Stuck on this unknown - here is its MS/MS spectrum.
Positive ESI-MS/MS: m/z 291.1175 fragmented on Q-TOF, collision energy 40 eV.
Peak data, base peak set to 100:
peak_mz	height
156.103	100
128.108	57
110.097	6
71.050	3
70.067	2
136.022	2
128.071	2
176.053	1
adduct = [M+H]+
formula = C15H18N2O2S
smiles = CCC(C(=O)O)N1CCCC1c1nc2ccccc2s1
